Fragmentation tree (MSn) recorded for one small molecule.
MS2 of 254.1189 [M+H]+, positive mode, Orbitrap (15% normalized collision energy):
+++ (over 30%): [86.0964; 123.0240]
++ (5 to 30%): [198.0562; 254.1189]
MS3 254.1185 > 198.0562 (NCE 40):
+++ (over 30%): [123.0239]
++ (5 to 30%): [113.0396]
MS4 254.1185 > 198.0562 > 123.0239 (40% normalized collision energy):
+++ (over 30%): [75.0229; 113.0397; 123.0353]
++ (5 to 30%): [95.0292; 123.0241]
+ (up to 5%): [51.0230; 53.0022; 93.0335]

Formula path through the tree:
C13H17FNO3+ -(C4H8)-> C9H9FNO3+ -(C2H5NO2)-> C7H4FO+
formula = C13H16FNO3
smiles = CCC(C)N(CC(=O)O)C(=O)c1ccc(F)cc1
